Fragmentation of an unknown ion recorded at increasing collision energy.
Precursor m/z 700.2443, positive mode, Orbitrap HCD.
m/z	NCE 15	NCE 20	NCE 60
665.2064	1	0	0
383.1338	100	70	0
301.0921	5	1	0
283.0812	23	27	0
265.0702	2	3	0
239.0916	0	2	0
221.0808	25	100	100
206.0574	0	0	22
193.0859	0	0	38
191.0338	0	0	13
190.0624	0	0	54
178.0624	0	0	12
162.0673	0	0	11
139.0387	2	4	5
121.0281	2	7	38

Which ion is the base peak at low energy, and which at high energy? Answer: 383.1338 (C18H23O9+) and 221.0808 (C12H13O4+), respectively.
Adduct: [M+NH4]+. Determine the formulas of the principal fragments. 383.1338 C18H23O9+, 283.0812 C13H15O7+, 221.0808 C12H13O4+, 206.0574 C11H10O4+, 193.0859 C11H13O3+, 191.0338 C10H7O4+, 190.0624 C11H10O3+, 178.0624 C10H10O3+. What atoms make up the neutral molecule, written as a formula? C31H38O17. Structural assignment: COc1cc(C=CC(=O)OC2C(O)C(CO)OC2(CO)OC2OC(COC(=O)c3ccc(O)cc3)C(O)C(O)C2O)cc(OC)c1OC. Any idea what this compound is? Tenuifoliside A. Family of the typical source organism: Polygalaceae.
